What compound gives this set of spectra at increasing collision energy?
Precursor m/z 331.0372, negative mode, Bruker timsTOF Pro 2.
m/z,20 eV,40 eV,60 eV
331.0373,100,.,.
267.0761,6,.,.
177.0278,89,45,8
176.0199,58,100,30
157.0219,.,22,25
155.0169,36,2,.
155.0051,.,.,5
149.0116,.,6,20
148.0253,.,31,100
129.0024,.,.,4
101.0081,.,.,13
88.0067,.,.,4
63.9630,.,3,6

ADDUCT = [M-H]-
FORMULA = C13H11F3N2O3S
SMILES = O=c1[nH]cc(C(F)(F)F)cc1NS(=O)(=O)Cc1ccccc1
